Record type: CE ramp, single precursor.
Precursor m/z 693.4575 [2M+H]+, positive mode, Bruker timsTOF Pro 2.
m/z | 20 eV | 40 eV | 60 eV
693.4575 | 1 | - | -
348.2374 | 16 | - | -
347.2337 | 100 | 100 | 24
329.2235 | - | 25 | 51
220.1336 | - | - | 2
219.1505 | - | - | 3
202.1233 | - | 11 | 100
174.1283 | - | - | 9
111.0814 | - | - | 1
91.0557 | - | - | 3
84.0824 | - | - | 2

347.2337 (C20H31N2O3+) is most intense at low collision energy but is overtaken by 202.1233 (C13H16NO+) at high collision energy.
FRAGMENTS	347.2337 C20H31N2O3+, 329.2235 C20H29N2O2+, 202.1233 C13H16NO+
FORMULA	C20H30N2O3
SMILES	CC(NCc1ccc(C(=O)N2CCCCC2)cc1)C1(O)CCOCC1
